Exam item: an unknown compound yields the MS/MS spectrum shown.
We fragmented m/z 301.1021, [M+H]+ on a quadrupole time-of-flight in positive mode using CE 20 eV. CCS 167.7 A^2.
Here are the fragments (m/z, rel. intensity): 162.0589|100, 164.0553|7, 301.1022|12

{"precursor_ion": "C13H18FN2O3S+", "formula": "C13H17FN2O3S", "smiles": "c1cc(F)cc(NC(=O)CN(C)C2CCS(=O)(=O)C2)c1", "name": "2-[(1,1-dioxo-1lambda6-thiolan-3-yl)(methyl)amino]-N-(3-fluorophenyl)acetamide"}
